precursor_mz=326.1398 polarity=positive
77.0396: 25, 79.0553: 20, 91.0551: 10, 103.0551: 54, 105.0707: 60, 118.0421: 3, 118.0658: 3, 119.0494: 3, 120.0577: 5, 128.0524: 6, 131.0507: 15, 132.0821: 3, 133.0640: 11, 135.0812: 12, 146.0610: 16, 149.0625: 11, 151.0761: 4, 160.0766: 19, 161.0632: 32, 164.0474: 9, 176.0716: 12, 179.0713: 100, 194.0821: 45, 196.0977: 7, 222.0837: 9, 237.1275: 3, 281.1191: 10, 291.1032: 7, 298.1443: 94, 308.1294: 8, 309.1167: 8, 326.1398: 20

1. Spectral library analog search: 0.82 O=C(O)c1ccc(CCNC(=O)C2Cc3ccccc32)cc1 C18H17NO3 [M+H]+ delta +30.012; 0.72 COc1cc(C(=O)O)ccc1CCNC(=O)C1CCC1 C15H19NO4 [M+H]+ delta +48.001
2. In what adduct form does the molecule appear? [M+H]+
3. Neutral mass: 325.1314
4. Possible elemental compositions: C19H19NO4 (+3.4 ppm), C12H21F6NS (+8.1 ppm), C15H21FN3O2P (-9.3 ppm); 42 CHNOPSFCl formulas within 10 ppm
5. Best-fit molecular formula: C19H19NO4
6. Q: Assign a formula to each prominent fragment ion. 298.1443 C18H20NO3+, 194.0821 C10H12NO3+, 179.0713 C10H11O3+, 160.0766 C10H10NO+, 105.0707 C8H9+, 103.0551 C8H7+, 79.0553 C6H7+, 77.0396 C6H5+
7. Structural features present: carboxylic acid, amide, methoxy, benzene ring
8. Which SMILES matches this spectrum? COc1cc(C(=O)O)ccc1CCNC(=O)C1Cc2ccccc21
9. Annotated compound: 4-[2-({bicyclo[4.2.0]octa-1,3,5-trien-7-yl}formamido)ethyl]-3-methoxybenzoic acid
10. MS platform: Bruker timsTOF Pro 2
11. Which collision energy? 20/40/60 eV combined
12. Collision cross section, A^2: 179.1
